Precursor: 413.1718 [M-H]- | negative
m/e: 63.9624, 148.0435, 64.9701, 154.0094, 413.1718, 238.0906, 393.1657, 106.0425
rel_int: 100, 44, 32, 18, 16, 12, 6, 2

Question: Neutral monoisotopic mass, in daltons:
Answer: 414.1789
Question: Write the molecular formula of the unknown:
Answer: C20H28F2N2O3S
Question: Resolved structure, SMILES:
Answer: c1(C)ccc(S(=O)(=O)N2CCCCC2)cc1C(=O)NCC1CCC(F)(F)CC1
Question: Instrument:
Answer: Orbitrap ID-X, MSn scans merged into one pseudo-MS2
Question: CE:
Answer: merged NCE 20/40/45/60
